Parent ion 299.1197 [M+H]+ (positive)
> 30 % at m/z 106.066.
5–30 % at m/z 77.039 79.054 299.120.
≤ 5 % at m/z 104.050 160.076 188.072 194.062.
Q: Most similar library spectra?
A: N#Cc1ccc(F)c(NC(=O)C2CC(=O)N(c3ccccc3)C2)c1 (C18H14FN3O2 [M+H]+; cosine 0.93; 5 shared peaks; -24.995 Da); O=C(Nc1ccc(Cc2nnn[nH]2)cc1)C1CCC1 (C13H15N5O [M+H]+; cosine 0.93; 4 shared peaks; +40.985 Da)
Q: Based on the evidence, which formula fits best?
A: C17H15FN2O2
Q: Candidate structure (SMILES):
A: O=C(Nc1ccc(F)cc1)C1CC(=O)N(c2ccccc2)C1
Q: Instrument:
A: Bruker timsTOF Pro 2
Q: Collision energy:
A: 20/40/60 eV combined
Q: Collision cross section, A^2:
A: 171.9
